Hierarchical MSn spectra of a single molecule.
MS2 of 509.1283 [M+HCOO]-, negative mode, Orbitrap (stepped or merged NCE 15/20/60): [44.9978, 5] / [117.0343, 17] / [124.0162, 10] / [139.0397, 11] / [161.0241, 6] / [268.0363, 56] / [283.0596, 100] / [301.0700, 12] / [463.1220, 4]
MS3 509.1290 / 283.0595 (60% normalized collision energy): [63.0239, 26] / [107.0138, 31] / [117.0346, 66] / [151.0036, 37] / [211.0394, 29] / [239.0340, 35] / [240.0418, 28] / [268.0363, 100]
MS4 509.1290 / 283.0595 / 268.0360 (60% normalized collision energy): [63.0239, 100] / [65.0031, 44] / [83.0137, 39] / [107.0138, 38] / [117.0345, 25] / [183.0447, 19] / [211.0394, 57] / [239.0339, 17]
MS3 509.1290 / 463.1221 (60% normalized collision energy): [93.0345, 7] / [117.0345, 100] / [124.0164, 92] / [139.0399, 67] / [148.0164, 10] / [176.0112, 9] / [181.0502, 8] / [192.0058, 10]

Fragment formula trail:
C23H25O13-, minus C7H14O8 gives C16H11O5-, minus CH3 gives C15H8O5-
C23H25O13-, minus CH2O2 gives C22H23O11-
Which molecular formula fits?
C22H24O11
Assign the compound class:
Carbohydrates and carbohydrate conjugates
Output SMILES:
O(C1C=CC(O)(c2cc(=O)c3c(O)cc(OC)cc3o2)C=C1)C1OC(CO)C(O)C(O)C1O
